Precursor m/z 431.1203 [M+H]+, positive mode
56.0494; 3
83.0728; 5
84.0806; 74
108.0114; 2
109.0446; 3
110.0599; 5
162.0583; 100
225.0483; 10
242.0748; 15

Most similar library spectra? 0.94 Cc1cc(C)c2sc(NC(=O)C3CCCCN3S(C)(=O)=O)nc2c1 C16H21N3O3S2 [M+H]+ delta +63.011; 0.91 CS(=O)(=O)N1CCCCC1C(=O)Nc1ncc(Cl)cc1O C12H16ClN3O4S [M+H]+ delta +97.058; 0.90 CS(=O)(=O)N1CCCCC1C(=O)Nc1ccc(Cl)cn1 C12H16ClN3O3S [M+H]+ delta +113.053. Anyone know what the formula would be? C20H22N4O3S2. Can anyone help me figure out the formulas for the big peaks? 242.0748 C13H12N3S+, 225.0483 C13H9N2S+, 162.0583 C6H12NO2S+, 110.0599 C6H8NO+, 84.0806 C5H10N+, 83.0728 C5H9N+. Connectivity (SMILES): CS(=O)(=O)N1CCCCC1C(=O)N(Cc1ccccn1)c1nc2ccccc2s1. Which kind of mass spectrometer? Orbitrap ID-X. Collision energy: NCE 60.
